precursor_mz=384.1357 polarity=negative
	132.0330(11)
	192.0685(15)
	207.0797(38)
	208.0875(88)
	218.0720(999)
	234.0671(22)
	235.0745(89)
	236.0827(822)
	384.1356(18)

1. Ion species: [M-H]-
2. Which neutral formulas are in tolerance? C23H19N3O3 (+0.9 ppm), C19H23N5S2 (+9.1 ppm), C20H20F5NO (-9.2 ppm); 107 CHNOPSFCl formulas within 10 ppm
3. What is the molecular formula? C23H19N3O3
4. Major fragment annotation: 236.0827 C14H10N3O-, 218.0720 C14H8N3-, 208.0875 C13H10N3-
5. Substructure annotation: amide, methoxy, benzene ring
6. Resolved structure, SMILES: COC(C(=O)Nc1ccccc1-c1nc2ccccc2[nH]c1=O)c1ccccc1
7. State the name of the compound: 2-methoxy-N-[2-(3-oxo-3,4-dihydroquinoxalin-2-yl)phenyl]-2-phenylacetamide
8. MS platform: Bruker timsTOF Pro 2
9. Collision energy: 40 eV
10. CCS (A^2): 192.8
